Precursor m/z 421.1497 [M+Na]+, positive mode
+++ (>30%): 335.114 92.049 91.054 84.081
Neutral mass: 398.1608. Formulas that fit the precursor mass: C19H27ClN2O5 (-0.9 ppm), C17H31FO5S2 (+2.0 ppm), C12H23F5N4O5 (+4.1 ppm), C18H24F2N4O2S (+4.2 ppm); 60 CHNOPSFCl formulas within 5 ppm. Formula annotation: C19H27ClN2O5. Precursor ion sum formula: C19H27ClN2NaO5+. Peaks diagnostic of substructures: 91.054 = benzyl/tropylium. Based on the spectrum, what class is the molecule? Peptidomimetics / Hybrid peptides. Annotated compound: (S,S)-Valifenalate. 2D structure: COC(=O)CC(NC(=O)C(NC(=O)OC(C)C)C(C)C)c1ccc(Cl)cc1. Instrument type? Orbitrap ID-X. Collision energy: NCE 45.
